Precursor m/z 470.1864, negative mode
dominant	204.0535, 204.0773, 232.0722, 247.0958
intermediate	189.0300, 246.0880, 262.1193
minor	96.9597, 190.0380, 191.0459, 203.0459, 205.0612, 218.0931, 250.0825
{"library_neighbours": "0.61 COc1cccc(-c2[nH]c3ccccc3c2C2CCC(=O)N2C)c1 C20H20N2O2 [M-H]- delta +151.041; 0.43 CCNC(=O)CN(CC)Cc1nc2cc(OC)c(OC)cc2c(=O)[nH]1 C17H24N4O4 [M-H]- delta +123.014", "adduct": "[M-H]-", "candidate_formulas": "C23H29N5O4S (-0.7 ppm), C24H30FN5S2 (+2.1 ppm), C25H30ClN3O4 (+2.5 ppm); 108 CHNOPSFCl formulas within 5 ppm", "formula": "C23H29N5O4S", "smiles": "CCN(Cc1nc2cc(OC)c(OC)cc2c(=O)[nH]1)C(=O)NCCN1CCc2sccc2C1", "instrument": "Orbitrap ID-X", "collision_energy": "NCE 60%"}
